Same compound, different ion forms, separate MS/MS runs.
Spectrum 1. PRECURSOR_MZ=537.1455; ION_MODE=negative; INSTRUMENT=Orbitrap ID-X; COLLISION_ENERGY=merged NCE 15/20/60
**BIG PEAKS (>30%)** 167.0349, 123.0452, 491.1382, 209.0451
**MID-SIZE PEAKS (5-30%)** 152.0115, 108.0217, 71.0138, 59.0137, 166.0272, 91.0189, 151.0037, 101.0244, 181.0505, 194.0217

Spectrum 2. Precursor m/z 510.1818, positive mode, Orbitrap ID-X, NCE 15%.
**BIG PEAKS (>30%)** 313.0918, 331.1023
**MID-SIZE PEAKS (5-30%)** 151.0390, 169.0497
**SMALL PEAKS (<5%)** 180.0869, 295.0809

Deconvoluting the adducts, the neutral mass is 492.1473 from 537.1455 as [M+HCOO]-; 492.1480 from 510.1818 as [M+NH4]+.
Question: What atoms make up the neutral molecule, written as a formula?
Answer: C20H28O14
Question: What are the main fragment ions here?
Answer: from the [M+HCOO]- precursor, 491.1382 C20H27O14-, 209.0451 C10H9O5-, 167.0349 C8H7O4-, 152.0115 C7H4O4-, 123.0452 C7H7O2-
Question: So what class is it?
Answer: Hydrolyzable tannins
Question: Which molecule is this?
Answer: 6-O-Vanilloylsucrose
Question: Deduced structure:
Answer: COc1cc(C(=O)OCC2OC(OC3(CO)OC(CO)C(O)C3O)C(O)C(O)C2O)ccc1O
